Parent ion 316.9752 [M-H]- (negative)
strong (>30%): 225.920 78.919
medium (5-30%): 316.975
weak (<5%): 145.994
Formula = C14H11BrN2S
Groups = benzene ring, imidazole, aryl bromide
Smiles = c1(Cn2c(=S)[nH]c3cc(Br)ccc32)ccccc1
Instrument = Orbitrap ID-X, MSn scans merged into one pseudo-MS2
Collision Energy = stepped or merged NCE 20/40/45/60
